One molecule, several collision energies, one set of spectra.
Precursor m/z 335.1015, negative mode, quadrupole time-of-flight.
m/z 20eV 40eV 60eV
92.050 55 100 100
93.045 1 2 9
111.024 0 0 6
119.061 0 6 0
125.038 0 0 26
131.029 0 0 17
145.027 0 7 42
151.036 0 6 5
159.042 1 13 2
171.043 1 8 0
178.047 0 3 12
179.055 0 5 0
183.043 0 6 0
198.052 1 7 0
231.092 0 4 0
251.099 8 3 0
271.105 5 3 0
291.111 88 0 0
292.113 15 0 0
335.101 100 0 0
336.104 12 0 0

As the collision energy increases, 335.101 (C17H14F3N2O2-) gives way to 92.050 (C6H6N-) as the dominant ion.
adduct: [M-H]-
fragments: 291.111 C16H14F3N2-; 178.047 C10H6F2N-; 159.042 C8H6F3-; 145.027 C7H4F3-; 131.029 C9H4F-; 125.038 C10H5-; 92.050 C6H6N-
formula: C17H15F3N2O2
smiles: O=C(O)c1cccnc1CN1CCc2ccc(C(F)(F)F)cc2C1
